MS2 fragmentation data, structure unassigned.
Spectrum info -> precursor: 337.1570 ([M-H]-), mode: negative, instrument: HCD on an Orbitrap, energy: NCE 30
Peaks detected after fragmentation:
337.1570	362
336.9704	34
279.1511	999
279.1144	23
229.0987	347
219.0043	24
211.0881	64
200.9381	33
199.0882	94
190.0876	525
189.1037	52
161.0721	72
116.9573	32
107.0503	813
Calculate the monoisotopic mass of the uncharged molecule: 338.1630. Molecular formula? C20H22N2O3. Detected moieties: amide; benzene ring. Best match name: N-(2-methyl-3-{[(3-methylphenoxy)acetyl]amino}phenyl)cyclopropanecarboxamide. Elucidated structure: Cc1cccc(OCC(=O)Nc2cccc(NC(=O)C3CC3)c2C)c1.
